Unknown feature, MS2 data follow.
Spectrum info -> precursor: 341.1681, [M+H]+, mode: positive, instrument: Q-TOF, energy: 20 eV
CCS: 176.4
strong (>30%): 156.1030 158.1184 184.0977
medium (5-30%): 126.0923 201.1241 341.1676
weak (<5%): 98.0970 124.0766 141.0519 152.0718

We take [M+H]+, so the intact neutral weighs 341.1681 - 1.0073 = 340.1608 Da.
A 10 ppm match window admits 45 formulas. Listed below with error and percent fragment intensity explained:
C12H20N8O4 +0.2 ppm, 100%
C14H23F3N2O4 -0.5 ppm, 100%
C17H22F2N2O3 +2.9 ppm, 100%
C10H19F3N8O2 +7.4 ppm, 100%
C16H24N2O6 -7.7 ppm, 100%
Explained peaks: C17H22F2N2O3 ties C12H20N8O4. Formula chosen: C17H22F2N2O3 (+2.9 ppm, RDBE 7).
Fragments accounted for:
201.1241 C9H17N2O3+, loss of C8H6F2
184.0977 C9H14NO3+, loss of C8H9F2N
158.1184 C8H16NO2+, loss of C9H7F2NO
156.1030 C8H14NO2+, loss of C9H9F2NO
126.0923 C7H12NO+, loss of C10H11F2NO2
98.0970 C6H12N+, loss of C11H11F2NO3
Answer: C17H22F2N2O3, COC(=O)C1CCN(C(=O)NC(C)c2cccc(F)c2F)CC1C
